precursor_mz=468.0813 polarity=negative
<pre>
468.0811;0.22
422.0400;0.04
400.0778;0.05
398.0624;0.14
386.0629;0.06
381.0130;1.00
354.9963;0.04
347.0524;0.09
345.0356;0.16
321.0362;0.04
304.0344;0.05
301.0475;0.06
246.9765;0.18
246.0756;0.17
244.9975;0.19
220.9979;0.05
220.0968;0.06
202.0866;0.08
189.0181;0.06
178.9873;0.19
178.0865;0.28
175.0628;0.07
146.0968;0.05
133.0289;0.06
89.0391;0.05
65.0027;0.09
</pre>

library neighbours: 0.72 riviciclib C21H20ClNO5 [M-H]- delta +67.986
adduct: [M-H]-
candidate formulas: C18H26ClFNO6PS (-1.1 ppm), C15H24ClF3NO8P (+1.2 ppm), C13H29ClN3O7PS2 (+2.7 ppm), C20H21ClF5NO2S (-3.4 ppm), C22H19ClF3NO5 (-3.9 ppm); 185 CHNOPSFCl formulas within 5 ppm
formula: C22H19ClF3NO5
name: Voruciclib
smiles: CN1CCC(c2c(O)cc(O)c3c(=O)cc(-c4ccc(C(F)(F)F)cc4Cl)oc23)C1CO
instrument: Orbitrap ID-X
collision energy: 60% (normalized)
